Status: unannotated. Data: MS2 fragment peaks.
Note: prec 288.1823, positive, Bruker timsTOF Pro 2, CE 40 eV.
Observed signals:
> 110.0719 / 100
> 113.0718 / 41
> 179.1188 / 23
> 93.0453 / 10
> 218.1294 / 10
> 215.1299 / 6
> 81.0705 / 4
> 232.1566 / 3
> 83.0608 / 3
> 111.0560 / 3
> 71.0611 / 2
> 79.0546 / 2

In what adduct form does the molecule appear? [M+H]+
Elemental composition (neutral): C15H21N5O
Structure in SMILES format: CCc1nnc(CC2CCC(Nc3ncc(C)cn3)C2)o1
